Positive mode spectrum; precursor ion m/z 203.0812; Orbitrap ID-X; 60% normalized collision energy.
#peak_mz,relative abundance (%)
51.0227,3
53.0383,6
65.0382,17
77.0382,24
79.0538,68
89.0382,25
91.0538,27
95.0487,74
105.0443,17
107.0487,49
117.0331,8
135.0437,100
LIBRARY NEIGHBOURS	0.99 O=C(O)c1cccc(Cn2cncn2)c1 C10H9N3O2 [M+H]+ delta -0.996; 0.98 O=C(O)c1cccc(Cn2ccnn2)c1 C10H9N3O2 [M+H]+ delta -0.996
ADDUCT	[M+H]+
NEUTRAL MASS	202.0742
CANDIDATE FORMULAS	C11H10N2O2 (-1.5 ppm), C8H14ClF3 (+1.5 ppm), C6H11ClN6 (+2.7 ppm), C6H10F4N2O (+4.9 ppm)
FORMULA	C11H10N2O2
PRECURSOR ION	C11H11N2O2+
FRAGMENTS	135.0437 C8H7O2+; 117.0331 C8H5O+; 107.0487 C7H7O+; 95.0487 C6H7O+; 91.0538 C7H7+; 89.0382 C7H5+; 79.0538 C6H7+; 77.0382 C6H5+
DIAGNOSTIC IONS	91.0538 = benzyl/tropylium; 77.0382 = phenyl
SMILES	O=C(O)c1cccc(Cn2cccn2)c1
NAME	3-(1H-pyrazol-1-ylmethyl)benzoic acid
